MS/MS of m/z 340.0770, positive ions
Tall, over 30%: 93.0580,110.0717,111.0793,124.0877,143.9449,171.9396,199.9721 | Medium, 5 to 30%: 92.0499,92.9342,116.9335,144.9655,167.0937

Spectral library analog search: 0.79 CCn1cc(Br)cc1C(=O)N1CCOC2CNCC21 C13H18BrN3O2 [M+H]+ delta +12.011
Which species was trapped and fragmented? [M+H]+
Formula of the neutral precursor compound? C13H18BrN5O
Which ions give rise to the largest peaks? 199.9721 C7H7BrNO+; 171.9396 C5H3BrNO+; 143.9449 C4H3BrN+; 110.0717 C5H8N3+; 93.0580 C6H7N+
What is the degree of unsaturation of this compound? 7
Substructures: amide, aryl bromide
What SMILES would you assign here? n1(C)cnnc1C(C)CNC(=O)c1cc(Br)cn1CC
Instrument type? Bruker timsTOF Pro 2
Energy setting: 60 eV
Collision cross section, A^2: 174.8
